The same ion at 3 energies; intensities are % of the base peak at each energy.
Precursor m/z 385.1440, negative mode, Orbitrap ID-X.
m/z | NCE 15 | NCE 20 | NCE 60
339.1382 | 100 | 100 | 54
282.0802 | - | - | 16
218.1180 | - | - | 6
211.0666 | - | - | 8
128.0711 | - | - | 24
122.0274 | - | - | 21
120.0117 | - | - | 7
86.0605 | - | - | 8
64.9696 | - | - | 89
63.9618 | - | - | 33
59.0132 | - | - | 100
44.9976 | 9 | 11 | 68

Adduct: [M+HCOO]-
Main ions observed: 339.1382 C16H23N2O4S-, 282.0802 C13H16NO4S-, 128.0711 C6H10NO2-, 122.0274 C3H8NO2S-, 64.9696 HO2S-, 63.9618 O2S-
Elemental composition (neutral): C16H24N2O4S
Elucidated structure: CCCNS(=O)(=O)c1ccc(CCC(=O)N2CCOCC2)cc1
